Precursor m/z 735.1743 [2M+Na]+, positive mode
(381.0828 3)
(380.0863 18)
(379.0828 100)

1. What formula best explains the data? C19H17ClN2O3
2. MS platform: Bruker timsTOF Pro 2
3. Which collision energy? 40 eV
4. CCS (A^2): 249.5
